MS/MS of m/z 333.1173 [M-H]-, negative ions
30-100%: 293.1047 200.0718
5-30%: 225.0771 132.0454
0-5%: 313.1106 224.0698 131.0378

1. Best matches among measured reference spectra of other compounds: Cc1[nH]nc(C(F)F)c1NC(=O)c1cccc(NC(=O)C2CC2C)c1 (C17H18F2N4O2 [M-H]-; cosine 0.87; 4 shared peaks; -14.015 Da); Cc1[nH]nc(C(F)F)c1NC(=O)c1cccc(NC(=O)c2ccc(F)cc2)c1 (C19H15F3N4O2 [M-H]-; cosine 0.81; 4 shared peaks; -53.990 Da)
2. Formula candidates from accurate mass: C10H24ClFN4O3S (+1.2 ppm), C16H16F2N4O2 (+1.3 ppm), C9H24FN4O4PS (+1.8 ppm), C15H18N4O5 (-9.4 ppm); 69 CHNOPSFCl formulas within 10 ppm
3. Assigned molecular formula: C16H16F2N4O2
4. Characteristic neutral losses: FH (hydrogen fluoride) to 313.1106
5. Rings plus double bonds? 10
6. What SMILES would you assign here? C(=O)(Nc1c(C(F)F)n[nH]c1C)c1cccc(NC(=O)C2CC2)c1
7. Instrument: Bruker timsTOF Pro 2
8. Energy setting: stepped 20/40/60 eV
9. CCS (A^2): 189.5
